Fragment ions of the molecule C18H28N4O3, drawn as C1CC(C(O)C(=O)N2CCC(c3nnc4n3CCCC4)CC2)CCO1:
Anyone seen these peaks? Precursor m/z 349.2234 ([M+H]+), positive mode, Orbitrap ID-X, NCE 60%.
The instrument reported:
          mz    INTENSITY          ion
--------------------------------------
    207.1605        1.000    C11H19N4+
    124.0867        0.313     C6H10N3+
    190.1338        0.231    C11H16N3+
    235.1555        0.127   C12H19N4O+
    205.1448        0.117    C11H17N4+
     82.0649        0.111       C5H8N+
    233.1399        0.090   C12H17N4O+
     97.0645        0.085       C6H9O+
